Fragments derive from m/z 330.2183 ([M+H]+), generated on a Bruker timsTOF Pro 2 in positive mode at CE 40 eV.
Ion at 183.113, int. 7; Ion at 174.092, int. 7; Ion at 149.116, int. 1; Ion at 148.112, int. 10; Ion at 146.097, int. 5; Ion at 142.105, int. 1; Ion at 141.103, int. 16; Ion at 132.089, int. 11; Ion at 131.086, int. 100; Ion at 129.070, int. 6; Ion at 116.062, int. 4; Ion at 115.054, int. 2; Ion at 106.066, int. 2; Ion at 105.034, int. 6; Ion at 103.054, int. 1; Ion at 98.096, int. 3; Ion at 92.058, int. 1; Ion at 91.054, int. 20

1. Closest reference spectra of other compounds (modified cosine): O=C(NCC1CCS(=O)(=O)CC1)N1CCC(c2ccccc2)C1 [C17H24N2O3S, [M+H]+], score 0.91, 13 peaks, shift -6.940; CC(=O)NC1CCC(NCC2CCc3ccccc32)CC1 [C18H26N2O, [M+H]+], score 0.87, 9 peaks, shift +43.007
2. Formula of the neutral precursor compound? C19H27N3O2
3. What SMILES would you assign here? CC(=O)N1CCC(CNC(=O)N2CCC(c3ccccc3)C2)CC1
